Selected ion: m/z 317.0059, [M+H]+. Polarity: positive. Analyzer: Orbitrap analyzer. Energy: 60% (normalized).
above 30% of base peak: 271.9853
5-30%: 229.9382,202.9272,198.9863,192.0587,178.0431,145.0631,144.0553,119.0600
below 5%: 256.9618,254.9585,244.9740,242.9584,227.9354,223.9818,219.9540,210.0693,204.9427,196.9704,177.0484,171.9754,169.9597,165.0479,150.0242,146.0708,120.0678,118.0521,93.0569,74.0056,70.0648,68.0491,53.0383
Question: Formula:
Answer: C10H13BrN4OS
Question: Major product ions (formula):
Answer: 271.9853 C9H11BrN3S+; 202.9272 C5H4BrN2S+; 178.0431 C8H8N3S+
Question: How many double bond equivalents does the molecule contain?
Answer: 6
Question: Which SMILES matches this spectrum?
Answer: c1nc(SC)nc(N2CCCC2C(N)=O)c1Br
